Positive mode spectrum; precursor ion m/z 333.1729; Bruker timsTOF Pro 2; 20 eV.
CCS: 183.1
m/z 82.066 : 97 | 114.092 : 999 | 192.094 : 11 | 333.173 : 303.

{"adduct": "[M+H]+", "formula": "C17H21FN4O2", "smiles": "COC1CC(C(=O)Nc2cc(-c3cc(C)ccc3F)n[nH]2)N(C)C1"}
